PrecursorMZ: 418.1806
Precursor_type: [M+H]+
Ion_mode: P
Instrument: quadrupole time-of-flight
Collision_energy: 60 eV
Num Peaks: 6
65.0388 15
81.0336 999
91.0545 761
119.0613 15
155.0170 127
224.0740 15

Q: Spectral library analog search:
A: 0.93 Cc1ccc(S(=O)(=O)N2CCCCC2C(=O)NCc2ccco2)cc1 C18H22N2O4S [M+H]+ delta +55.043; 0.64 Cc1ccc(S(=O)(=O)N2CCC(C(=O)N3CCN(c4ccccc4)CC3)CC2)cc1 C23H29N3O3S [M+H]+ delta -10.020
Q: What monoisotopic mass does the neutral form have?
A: 417.1722
Q: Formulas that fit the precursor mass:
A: C18H28FN3O5S (-0.1 ppm), C21H27N3O4S (+2.6 ppm), C19H29FNO6P (+4.0 ppm), C12H29Cl2N9O3 (-8.9 ppm); 128 CHNOPSFCl formulas within 10 ppm
Q: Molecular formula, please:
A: C21H27N3O4S
Q: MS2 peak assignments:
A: 155.0170 C7H7O2S+, 91.0545 C7H7+, 81.0336 C5H5O+
Q: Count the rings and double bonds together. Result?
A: 10
Q: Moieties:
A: amide, tertiary amine, sulfonamide, benzene ring, piperazine, pyrrolidine, furan
Q: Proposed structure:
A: Cc1ccc(S(=O)(=O)N2CCCC2C(=O)N2CCN(Cc3ccco3)CC2)cc1
